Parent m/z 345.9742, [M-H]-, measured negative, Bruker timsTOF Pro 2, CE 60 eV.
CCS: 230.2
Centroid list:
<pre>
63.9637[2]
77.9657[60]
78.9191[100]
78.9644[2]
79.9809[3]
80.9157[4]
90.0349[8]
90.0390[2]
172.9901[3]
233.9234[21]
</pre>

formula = C12H14BrNO4S
smiles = c1cccc(S(=O)(=O)NC(CC(=O)O)C2CC2)c1Br
